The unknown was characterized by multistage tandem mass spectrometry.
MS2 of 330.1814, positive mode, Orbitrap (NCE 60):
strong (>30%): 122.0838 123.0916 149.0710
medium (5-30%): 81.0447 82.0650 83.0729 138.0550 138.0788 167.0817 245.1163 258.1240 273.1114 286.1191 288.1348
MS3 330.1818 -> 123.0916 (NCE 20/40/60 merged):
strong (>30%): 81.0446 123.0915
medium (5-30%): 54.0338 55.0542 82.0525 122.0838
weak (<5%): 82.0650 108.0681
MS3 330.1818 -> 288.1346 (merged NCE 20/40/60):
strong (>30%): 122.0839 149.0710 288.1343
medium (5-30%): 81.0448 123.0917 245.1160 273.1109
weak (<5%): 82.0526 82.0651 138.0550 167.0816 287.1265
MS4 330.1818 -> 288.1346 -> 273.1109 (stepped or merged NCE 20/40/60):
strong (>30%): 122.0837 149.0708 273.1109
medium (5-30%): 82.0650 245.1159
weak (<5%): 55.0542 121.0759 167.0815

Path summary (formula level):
C18H24N3O3+ -(C11H13NO3)-> C7H11N2+
C18H24N3O3+ -(C3H6)-> C15H18N3O3+ -(CH3)-> C14H15N3O3+
{"adduct": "[M+H]+", "formula": "C18H23N3O3", "smiles": "COc1ccc(NC(=O)c2cnc3n2CCCC3)cc1OC(C)C"}
